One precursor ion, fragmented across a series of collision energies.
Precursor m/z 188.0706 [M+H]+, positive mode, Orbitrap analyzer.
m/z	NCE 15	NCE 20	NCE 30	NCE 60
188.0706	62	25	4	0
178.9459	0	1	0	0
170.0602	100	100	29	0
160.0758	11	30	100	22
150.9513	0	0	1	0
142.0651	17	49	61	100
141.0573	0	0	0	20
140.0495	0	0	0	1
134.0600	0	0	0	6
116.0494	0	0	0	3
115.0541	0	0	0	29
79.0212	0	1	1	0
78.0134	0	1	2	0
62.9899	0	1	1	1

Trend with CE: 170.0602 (C11H8NO+) dominant early, 142.0651 (C10H8N+) dominant late.
{"fragments": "170.0602 C11H8NO+, 160.0758 C10H10NO+, 142.0651 C10H8N+, 141.0573 C10H7N+", "formula": "C11H9NO2", "smiles": "O=C(O)Cc1cccc2cccnc12", "name": "Quinolin-8-yl-acetic acid"}
